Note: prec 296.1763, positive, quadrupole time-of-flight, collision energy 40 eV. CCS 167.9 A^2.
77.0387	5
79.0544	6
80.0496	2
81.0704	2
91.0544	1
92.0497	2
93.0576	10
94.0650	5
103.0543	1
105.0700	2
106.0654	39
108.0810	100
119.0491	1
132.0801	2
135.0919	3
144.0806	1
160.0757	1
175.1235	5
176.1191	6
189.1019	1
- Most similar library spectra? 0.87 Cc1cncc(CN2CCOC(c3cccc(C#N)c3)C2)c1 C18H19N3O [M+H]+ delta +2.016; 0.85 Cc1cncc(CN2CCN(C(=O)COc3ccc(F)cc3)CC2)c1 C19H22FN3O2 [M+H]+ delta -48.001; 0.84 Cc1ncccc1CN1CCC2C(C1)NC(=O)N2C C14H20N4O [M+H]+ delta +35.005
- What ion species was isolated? [M+H]+
- Candidate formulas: C18H21N3O (+1.9 ppm), C15H22FN3O2 (-2.0 ppm), C12H23F2N3O3 (-5.8 ppm), C12H26ClN3O3 (+9.3 ppm); 16 CHNOPSFCl formulas within 10 ppm
- Suggest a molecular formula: C18H21N3O
- For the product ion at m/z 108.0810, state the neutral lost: C11H12N2O
- SMILES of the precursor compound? c1ccc(C)c(C2C(=O)NCCN2Cc2cncc(C)c2)c1
